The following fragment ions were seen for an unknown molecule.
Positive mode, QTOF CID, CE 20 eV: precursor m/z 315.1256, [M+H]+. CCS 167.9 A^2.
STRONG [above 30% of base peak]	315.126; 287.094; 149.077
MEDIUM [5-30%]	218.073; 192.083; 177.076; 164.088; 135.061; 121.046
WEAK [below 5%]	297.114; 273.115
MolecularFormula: C16H15FN4O2. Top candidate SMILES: Cc1nc(Cc2noc(C3(c4ccc(F)cc4)CCC3)n2)no1. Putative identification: 5-[1-(4-fluorophenyl)cyclobutyl]-3-[(5-methyl-1,2,4-oxadiazol-3-yl)methyl]-1,2,4-oxadiazole.
